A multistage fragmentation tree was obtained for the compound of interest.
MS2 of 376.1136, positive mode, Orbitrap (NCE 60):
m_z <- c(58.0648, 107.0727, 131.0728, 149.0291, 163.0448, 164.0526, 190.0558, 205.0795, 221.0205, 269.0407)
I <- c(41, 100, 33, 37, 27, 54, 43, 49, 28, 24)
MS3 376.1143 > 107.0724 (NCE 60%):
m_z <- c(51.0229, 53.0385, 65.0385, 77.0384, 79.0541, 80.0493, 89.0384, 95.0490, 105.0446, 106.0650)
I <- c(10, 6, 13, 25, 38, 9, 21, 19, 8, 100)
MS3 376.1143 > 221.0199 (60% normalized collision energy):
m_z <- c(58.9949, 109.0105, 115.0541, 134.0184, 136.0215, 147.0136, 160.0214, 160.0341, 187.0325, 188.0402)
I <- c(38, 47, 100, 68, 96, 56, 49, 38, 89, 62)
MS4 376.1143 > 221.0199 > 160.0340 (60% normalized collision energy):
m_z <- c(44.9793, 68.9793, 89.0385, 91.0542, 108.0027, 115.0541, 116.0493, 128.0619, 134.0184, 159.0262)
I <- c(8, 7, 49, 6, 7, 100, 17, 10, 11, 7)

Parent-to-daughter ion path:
C18H22N3O2S2+ -(C11H13N2O2S2)-> C7H9N+
C18H22N3O2S2+ -(C8H13NO2)-> C10H9N2S2+
{"adduct": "[M+H]+", "formula": "C18H21N3O2S2", "smiles": "Cc1cccc(NS(=O)(=O)c2c(C)sc(C)c2-c2n[nH]c(C)c2C)c1", "name": "4-(3,4-DIMETHYL-1H-PYRAZOL-5-YL)-2,5-DIMETHYL-N-(3-METHYLPHENYL)THIOPHENE-3-SULFONAMIDE"}
